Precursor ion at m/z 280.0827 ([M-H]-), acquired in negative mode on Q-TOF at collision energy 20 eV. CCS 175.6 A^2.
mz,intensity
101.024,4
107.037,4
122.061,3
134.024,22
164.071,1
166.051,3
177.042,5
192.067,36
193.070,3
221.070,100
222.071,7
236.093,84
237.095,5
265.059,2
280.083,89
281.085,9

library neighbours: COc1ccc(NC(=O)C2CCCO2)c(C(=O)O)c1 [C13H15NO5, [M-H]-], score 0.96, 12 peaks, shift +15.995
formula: C13H15NO6
neutral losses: CO2 (carbon dioxide) to 236.093
smiles: COc1ccc(NC(=O)C2COCCO2)c(C(=O)O)c1
name: 2-(1,4-dioxane-2-amido)-5-methoxybenzoic acid
